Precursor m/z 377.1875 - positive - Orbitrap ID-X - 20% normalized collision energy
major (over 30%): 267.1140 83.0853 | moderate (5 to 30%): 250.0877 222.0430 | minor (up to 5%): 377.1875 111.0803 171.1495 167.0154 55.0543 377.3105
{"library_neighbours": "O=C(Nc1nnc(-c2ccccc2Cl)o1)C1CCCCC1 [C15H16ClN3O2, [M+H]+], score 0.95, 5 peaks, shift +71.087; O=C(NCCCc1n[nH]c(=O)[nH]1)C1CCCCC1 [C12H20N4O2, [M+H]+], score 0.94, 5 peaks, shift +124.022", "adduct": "[M+H]+", "formula": "C20H25FN2O4", "fragments": "267.1140 C13H16FN2O3+, 250.0877 C13H13FNO3+, 111.0803 C7H11O+, 83.0853 C6H11+", "rdbe": "9", "groups": "carboxylic acid; amide; benzene ring; piperidine; aryl fluoride", "smiles": "O=C(O)c1ccc(C(=O)N2CCC(NC(=O)C3CCCCC3)CC2)c(F)c1"}
